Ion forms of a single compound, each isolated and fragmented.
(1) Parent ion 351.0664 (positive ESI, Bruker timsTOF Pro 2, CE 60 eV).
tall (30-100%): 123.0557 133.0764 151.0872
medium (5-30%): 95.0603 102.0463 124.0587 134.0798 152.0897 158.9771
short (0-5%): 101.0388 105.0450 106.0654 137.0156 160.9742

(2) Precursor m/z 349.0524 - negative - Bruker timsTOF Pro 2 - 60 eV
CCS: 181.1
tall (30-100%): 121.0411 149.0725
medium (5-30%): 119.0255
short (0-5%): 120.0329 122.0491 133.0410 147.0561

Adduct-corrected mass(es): 350.0591 from 351.0664 as [M+H]+, 350.0597 from 349.0524 as [M-H]-.
FORMULA: C17H16Cl2N2O2
FRAGMENTS: from the [M-H]- precursor, 149.0725 C8H9N2O-; 121.0411 C6H5N2O-; 119.0255 C6H3N2O-
SMILES: O=C(CCc1ccc(Cl)cc1Cl)N1CCCc2cc[nH]c(=O)c21
